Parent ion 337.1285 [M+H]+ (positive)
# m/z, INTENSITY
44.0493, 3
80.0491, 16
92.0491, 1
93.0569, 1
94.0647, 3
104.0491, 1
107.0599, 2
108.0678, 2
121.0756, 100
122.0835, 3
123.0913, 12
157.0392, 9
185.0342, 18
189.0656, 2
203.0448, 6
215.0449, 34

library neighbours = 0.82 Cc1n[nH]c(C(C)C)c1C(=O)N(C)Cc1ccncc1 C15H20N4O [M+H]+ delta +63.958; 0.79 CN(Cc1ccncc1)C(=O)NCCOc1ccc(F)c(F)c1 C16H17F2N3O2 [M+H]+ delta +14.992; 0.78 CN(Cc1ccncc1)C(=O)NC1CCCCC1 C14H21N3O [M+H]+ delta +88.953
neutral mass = 336.1222
candidate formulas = C13H17ClN8O (-0.5 ppm), C18H16N4O3 (-3.0 ppm), C16H15F3N4O (+4.2 ppm), C18H21FO3S (+5.0 ppm); 35 CHNOPSFCl formulas within 5 ppm
formula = C18H16N4O3
precursor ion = C18H17N4O3+
fragments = 215.0449 C11H7N2O3+; 185.0342 C10H5N2O2+; 121.0756 C7H9N2+
smiles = CN(Cc1ccncc1)C(=O)c1cn[nH]c1-c1ccc2c(c1)OCO2
name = 5-(1,3-dioxaindan-5-yl)-N-methyl-N-[(pyridin-4-yl)methyl]-1H-pyrazole-4-carboxamide
instrument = Orbitrap ID-X
collision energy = 45% (normalized)
